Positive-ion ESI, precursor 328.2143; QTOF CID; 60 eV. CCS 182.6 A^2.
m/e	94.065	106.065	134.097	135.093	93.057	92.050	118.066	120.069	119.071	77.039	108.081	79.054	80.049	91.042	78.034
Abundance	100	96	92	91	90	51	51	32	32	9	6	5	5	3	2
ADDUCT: [M+H]+
FORMULA: C18H25N5O
NAME: 3-{[6-(dimethylamino)pyridin-2-yl]methyl}-1-[1-(pyridin-2-yl)butyl]urea
SMILES: CCCC(NC(=O)NCc1cccc(N(C)C)n1)c1ccccn1
